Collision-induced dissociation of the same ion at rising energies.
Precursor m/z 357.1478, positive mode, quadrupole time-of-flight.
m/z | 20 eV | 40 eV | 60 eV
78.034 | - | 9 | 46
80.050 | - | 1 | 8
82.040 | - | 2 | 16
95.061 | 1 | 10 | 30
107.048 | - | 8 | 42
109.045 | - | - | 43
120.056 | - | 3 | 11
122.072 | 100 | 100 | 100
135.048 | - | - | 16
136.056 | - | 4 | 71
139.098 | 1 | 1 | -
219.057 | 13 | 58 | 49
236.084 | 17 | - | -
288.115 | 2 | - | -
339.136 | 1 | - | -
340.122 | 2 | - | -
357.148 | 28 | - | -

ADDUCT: [M+H]+
FORMULA: C17H17FN6O2
NAME: 1-(4-fluoro-2-methylphenyl)-4-hydroxy-N-[1-(4H-1,2,4-triazol-3-yl)cyclobutyl]-1H-pyrazole-3-carboxamide
SMILES: Cc1cc(F)ccc1-n1cc(O)c(C(=O)NC2(c3nnc[nH]3)CCC2)n1
